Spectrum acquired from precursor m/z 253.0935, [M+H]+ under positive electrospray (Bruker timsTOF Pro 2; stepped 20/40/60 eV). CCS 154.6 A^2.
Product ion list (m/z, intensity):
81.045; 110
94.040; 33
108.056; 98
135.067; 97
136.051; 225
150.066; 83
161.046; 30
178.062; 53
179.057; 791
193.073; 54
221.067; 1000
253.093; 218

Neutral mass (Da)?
252.0859
What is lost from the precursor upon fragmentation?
CH4O (methanol) to 221.067, C3H6O2 (C3H6O2 (methyl acetate or propionic acid)) to 179.057
Determine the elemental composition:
C10H12N4O4
Q: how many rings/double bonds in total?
7
Top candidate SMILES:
COC(=O)CCc1nc2c([nH]1)c(=O)[nH]c(=O)n2C
Identity:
methyl 3-(3-methyl-2,6-dioxo-2,3,6,7-tetrahydro-1H-purin-8-yl)propanoate
